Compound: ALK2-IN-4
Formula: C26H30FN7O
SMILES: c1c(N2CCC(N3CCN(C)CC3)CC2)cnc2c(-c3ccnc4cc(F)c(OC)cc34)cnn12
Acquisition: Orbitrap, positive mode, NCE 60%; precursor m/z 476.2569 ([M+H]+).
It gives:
- HIGH (above 30% of base peak): 350.142 322.111 308.108 277.089 119.085 82.065 55.054
- MID (5-30%): 98.084
